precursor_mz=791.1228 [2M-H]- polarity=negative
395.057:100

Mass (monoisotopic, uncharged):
396.0644
Anyone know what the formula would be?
C18H18Cl2N2O4
Assign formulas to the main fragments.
395.057 C18H17Cl2N2O4-
Sum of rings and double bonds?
10
Which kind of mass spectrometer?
Bruker timsTOF Pro 2
Which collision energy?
20 eV
Collision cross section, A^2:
265.9
